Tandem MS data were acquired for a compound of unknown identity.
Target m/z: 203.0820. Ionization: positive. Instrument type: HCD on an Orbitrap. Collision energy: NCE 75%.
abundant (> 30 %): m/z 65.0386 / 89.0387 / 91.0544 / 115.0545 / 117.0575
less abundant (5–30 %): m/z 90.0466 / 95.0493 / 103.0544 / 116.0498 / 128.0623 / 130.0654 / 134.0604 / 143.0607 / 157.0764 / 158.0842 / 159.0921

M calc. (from [M+H]+): 203.0820 - 1.0073 = 202.0747 Da
With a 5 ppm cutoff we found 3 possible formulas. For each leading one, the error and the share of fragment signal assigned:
C6H13F3N2S -2.1 ppm, 0%
C11H10N2O2 +2.5 ppm, 100%
C8H11FN2O3 -3.2 ppm, 43%
Preferred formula C11H10N2O2 -- +2.5 ppm, RDBE 8, strongest fragment support.
Reading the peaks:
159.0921 C10H11N2+, loss of carbon dioxide (CO2)
158.0842 C10H10N2+, loss of CHO2
157.0764 C10H9N2+, loss of formic acid (or H2O + CO) (CH2O2)
143.0607 C9H7N2+, loss of C2H4O2
Each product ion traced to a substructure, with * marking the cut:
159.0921 *c1ccc2nnc(C)c(C)c2c1
158.0842 *c1ccc2nnc(C)c(C)c2c1
157.0764 *c1ccc2nnc(C)c(C)c2c1
Compound: Cc1nnc2ccc(C(=O)O)cc2c1C; Formula: C11H10N2O2
